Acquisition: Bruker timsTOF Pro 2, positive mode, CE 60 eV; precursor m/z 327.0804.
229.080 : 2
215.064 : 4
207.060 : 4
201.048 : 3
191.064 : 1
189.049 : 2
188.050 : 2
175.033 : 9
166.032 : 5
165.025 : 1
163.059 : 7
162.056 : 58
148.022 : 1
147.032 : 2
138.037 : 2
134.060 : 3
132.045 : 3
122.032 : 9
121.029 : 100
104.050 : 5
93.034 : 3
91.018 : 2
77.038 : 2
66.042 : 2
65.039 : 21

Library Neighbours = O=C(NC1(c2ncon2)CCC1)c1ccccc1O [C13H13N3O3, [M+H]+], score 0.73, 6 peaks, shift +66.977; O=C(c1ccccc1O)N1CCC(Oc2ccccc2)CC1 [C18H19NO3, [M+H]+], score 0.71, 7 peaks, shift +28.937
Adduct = [M+H]+
Formula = C17H14N2O3S
Precursor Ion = C17H15N2O3S+
Fragments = 207.060 C10H11N2OS+, 175.033 C9H7N2S+, 121.029 C7H5O2+, 65.039 C5H5+
Smiles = Cc1nc(Oc2ccc3c(c2)OCO3)c2c3c(sc2n1)CCC3
